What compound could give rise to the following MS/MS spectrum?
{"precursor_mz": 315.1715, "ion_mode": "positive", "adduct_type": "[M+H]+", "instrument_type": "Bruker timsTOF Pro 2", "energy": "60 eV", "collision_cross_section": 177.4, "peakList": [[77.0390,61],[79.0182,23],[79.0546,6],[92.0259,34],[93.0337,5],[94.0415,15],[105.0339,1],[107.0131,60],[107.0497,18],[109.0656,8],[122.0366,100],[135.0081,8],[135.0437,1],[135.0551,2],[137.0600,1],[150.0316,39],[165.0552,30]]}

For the [M+H]+ case the neutral comes to 315.1715 - 1.0073 = 314.1642 Da.
36 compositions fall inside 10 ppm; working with C18H22N2O3 (+3.8 ppm; RDBE 9).
Assign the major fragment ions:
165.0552 C9H9O3+, loss of C9H14N2
122.0366 C7H6O2+, loss of C11H17N2O
109.0656 C7H9O+, loss of C11H14N2O2
107.0497 C7H7O+, loss of C11H16N2O2
94.0415 C6H6O+, loss of C12H17N2O2
92.0259 C6H4O+, loss of C12H19N2O2
79.0546 C6H7+, loss of C12H16N2O3
79.0182 C5H3O+, loss of C13H20N2O2
77.0390 C6H5+, loss of C12H18N2O3; phenyl
Which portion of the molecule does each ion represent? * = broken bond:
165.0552 *C(=O)c1cc(OC)ccc1OC
It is 1-(2,5-dimethoxybenzoyl)-4-(1H-pyrrol-1-yl)piperidine, C18H22N2O3; SMILES string COc1ccc(OC)c(C(=O)N2CCC(n3cccc3)CC2)c1.
